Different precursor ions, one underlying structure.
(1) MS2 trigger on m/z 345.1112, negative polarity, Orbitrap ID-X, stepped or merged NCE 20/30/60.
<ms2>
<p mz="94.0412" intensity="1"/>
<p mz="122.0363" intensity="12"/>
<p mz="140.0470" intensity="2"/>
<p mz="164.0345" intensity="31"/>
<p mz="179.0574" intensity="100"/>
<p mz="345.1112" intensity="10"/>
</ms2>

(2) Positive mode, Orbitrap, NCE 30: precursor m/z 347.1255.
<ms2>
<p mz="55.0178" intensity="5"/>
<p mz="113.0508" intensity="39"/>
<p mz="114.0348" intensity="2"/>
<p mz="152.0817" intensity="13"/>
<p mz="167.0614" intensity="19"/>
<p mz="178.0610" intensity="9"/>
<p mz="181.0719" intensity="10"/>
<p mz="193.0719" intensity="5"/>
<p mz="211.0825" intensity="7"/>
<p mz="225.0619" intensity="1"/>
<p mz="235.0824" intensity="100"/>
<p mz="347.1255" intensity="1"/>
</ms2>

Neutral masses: 346.1185 from 345.1112 as [M-H]-, 346.1182 from 347.1255 as [M+H]+.
FORMULA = C15H15FN6O3
FRAGMENTS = from the [M+H]+ precursor, 235.0824 C10H11N4O3+; 181.0719 C7H9N4O2+; 178.0610 C8H8N3O2+; 167.0614 C8H8FN2O+; 113.0508 C5H6FN2+
SMILES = Cn1c(=O)c2c(ncn2CCC(=O)Nc2ccncc2F)n(C)c1=O
